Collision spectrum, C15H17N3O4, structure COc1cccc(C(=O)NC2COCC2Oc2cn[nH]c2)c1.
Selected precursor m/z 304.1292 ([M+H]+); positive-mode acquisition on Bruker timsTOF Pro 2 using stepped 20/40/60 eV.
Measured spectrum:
Small peaks, 0-5%: 204.1066	204.1012 [C12H14NO2+]	125.0593
Mid-size peaks, 5-30%: 107.0499 [C7H7O+]	77.0388 [C6H5+]	304.1295 [C15H18N3O4+]	92.0267
Big peaks, 30-100%: 135.0449 [C8H7O2+]
Collision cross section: 167.4
